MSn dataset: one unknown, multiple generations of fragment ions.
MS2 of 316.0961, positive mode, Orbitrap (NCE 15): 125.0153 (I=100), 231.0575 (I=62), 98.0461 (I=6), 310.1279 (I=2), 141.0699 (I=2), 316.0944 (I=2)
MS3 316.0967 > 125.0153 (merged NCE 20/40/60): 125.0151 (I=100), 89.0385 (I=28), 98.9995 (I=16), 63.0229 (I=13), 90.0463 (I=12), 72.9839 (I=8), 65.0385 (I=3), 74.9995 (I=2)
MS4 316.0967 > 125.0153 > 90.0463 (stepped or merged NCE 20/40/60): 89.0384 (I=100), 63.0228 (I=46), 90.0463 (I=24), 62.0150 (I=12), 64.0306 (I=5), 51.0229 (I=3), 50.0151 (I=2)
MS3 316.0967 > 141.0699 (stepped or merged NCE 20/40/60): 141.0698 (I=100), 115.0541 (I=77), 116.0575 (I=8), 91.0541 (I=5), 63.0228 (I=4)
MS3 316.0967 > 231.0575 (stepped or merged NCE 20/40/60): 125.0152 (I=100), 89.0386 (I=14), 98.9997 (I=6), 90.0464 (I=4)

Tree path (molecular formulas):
C15H15ClN5O+ -(C8H9N5O)-> C7H6Cl+ -(Cl)-> C7H6+
C15H15ClN5O+ -(CH3N5)-> C14H12ClO+
1. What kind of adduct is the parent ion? [M+H]+
2. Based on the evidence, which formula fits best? C15H14ClN5O
3. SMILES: Clc1ccc(COc2ccc(CNc3nn[nH]n3)cc2)cc1
